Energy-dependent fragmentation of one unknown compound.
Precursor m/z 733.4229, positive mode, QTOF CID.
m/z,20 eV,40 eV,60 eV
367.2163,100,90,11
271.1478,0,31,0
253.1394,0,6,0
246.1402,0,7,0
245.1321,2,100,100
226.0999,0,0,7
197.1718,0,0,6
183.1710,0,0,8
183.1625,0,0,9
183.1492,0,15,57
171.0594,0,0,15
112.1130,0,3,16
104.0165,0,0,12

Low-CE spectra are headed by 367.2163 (C18H31N4O2S+); high-CE spectra are headed by 245.1321 (C11H21N2O2S+).
ADDUCT: [2M+H]+
FRAGMENTS: 367.2163 C18H31N4O2S+, 245.1321 C11H21N2O2S+, 183.1492 C10H19N2O+, 112.1130 C7H14N+, 104.0165 C3H6NOS+
FORMULA: C18H30N4O2S
SMILES: C1CS(=O)CC(c2cnn(CC)c2)N1CC(=O)N1C(C)CCCC1C
NAME: 4-[2-(2,6-dimethylpiperidin-1-yl)-2-oxoethyl]-3-(1-ethyl-1H-pyrazol-4-yl)-1lambda4-thiomorpholin-1-one
